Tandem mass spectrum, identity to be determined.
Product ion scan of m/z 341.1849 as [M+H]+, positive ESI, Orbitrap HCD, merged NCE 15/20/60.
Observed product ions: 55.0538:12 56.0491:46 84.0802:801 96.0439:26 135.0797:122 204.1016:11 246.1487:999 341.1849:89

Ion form [M+H]+; neutral M computed as 341.1849 - 1.0073 = 340.1776.
Within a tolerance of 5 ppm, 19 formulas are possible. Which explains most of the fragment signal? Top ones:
C14H25N6O2P -0.1 ppm, 100%
C15H25ClN6O -0.6 ppm, 100%
C20H24N2O3 -3.1 ppm, 100%
Parsimony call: C20H24N2O3 (-3.1 ppm, RDBE 10) beats C14H25N6O2P, which covers the fragments equally but needs more heteroatom kinds.
Interpretation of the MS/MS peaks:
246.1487 C15H20NO2+, loss of C5H5NO
135.0797 C9H11O+, loss of C11H14N2O2
84.0802 C5H10N+, loss of C15H15NO3; tetrahydropyridinium (piperidine type)
56.0491 C3H6N+, loss of C17H19NO3
Possible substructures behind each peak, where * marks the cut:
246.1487 *C1CCCN(C(=O)Cc2ccc(OC)c(C)c2)C1
135.0797 *Cc1ccc(OC)c(C)c1
84.0802 *C1CCCN(*)C1
The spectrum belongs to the C20H24N2O3 compound COc1ccc(CC(=O)N2CCCC(Oc3ccncc3)C2)cc1C.
